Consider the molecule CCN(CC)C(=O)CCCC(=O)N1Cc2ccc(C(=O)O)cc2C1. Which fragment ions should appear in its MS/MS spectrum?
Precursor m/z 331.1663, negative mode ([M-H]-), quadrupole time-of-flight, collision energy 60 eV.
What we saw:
116.0499,100; 98.0615,64; 86.0614,60; 89.0391,24; 91.0554,18; 118.0646,14; 103.0424,7; 144.0436,6; 112.0753,5; 145.0523,5; 160.0856,4; 143.0468,3
